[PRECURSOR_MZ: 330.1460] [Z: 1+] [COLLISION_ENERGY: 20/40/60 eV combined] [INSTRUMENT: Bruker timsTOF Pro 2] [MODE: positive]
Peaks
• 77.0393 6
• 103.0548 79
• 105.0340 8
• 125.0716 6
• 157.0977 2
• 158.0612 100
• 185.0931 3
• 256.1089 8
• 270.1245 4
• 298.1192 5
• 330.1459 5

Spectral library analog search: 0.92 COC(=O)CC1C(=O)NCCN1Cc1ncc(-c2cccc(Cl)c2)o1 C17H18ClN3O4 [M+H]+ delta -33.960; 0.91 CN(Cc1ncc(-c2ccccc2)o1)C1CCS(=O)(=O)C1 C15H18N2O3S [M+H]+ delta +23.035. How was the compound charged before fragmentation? [M+H]+. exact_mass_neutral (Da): 329.1376. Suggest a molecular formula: C17H19N3O4. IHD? 10. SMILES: COC(=O)CC1C(=O)NCCN1Cc1ncc(-c2ccccc2)o1.
